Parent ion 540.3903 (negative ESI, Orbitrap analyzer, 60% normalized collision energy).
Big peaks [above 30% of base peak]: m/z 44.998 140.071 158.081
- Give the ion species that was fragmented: [M+HCOO]-
- Identify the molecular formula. C29H53NO5
- Give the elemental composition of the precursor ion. C30H54NO7-
- Product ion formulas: 44.998 CHO2-
- Degrees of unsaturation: 4
- Which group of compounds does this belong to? Organic acids and derivatives > Carboxylic acids and derivatives > Amino acids, peptides, and analogues
- Top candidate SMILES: CCCCCCCCCCCC(CC1OC(=O)C1CCCCCC)OC(=O)C(CC(C)C)NC=O
- Name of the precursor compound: orlistat
